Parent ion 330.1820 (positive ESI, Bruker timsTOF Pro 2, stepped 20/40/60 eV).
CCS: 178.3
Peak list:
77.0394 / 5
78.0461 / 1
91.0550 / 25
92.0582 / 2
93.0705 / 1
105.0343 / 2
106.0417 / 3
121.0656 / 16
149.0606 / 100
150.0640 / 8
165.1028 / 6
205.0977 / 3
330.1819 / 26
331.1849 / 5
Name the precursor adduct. [M+H]+. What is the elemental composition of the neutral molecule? C18H23N3O3. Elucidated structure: COc1cc(C(=O)NC2CCC(Cc3nnc(C)o3)C2)ccc1C.
